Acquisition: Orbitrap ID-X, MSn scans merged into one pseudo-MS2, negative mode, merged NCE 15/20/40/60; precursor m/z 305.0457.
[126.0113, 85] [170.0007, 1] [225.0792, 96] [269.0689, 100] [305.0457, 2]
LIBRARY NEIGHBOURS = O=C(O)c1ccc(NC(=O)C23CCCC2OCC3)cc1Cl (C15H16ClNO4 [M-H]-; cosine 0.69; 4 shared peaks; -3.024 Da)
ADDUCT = [M+Cl]-
CANDIDATE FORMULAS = C8H13F3N4OS (+0.3 ppm), C10H19FO3S2 (+1.2 ppm), C12H15ClN2O3 (-3.0 ppm); 14 CHNOPSFCl formulas within 5 ppm
FORMULA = C12H15ClN2O3
SMILES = Clc1ccc(NC(=O)NC(C)(C)C)cc1C(=O)O
